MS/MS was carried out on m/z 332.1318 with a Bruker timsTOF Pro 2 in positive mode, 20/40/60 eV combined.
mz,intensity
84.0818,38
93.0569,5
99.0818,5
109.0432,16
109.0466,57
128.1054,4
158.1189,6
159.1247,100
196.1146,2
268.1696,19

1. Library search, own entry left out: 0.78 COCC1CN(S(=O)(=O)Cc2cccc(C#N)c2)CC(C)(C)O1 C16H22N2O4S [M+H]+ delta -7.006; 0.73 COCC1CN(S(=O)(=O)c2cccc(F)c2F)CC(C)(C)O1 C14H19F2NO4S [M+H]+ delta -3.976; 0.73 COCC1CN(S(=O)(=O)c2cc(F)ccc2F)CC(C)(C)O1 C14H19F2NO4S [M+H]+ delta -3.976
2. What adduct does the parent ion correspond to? [M+H]+
3. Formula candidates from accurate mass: C15H22FNO4S (-2.5 ppm), C9H20F2N5O4P (+7.3 ppm), C12H21ClF3N3O2 (-8.8 ppm); 53 CHNOPSFCl formulas within 10 ppm
4. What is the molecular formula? C15H22FNO4S
5. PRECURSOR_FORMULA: C15H23FNO4S+
6. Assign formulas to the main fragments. 159.1247 C8H17NO2+; 128.1054 C7H14NO+; 109.0432 C7H6F+; 99.0818 C6H11O+; 84.0818 C5H10N+
7. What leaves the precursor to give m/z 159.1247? C7H6FO2S
8. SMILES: C1(C)(C)CN(S(=O)(=O)Cc2ccccc2F)CC(COC)O1
